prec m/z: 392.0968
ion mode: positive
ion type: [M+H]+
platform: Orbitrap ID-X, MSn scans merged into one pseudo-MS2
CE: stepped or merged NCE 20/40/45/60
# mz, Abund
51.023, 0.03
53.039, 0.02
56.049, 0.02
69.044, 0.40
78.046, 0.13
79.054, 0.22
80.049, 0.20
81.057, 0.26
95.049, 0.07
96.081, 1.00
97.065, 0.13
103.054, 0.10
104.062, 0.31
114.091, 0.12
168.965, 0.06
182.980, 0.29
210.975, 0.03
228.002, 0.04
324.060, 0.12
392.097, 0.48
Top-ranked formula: C18H22BrN3O2. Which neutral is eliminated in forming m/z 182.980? C10H15N3O2. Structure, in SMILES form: O=C(CCc1cccc(Br)c1)NC1CC(Cn2ccnc2)CC1O.
